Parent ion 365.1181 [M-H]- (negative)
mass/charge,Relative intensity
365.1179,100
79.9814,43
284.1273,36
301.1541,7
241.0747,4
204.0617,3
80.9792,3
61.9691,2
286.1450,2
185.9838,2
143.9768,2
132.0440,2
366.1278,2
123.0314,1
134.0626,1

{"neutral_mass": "366.1249", "candidate_formulas": "C17H28ClFOS2 (-0.1 ppm), C17H22N2O5S (+1.2 ppm), C15H27O6PS (-3.3 ppm), C18H15FN6O2 (+3.6 ppm); 113 CHNOPSFCl formulas within 10 ppm", "formula": "C17H22N2O5S", "precursor_ion": "C17H21N2O5S-", "fragments": "284.1273 C17H18NO3-, 79.9814 H2NO2S-", "smiles": "CCCOc1ccc(CNC(=O)c2cc(S(N)(=O)=O)oc2C)c(C)c1", "instrument": "Bruker timsTOF Pro 2", "collision_energy": "20/40/60 eV combined", "ccs": "205.7"}
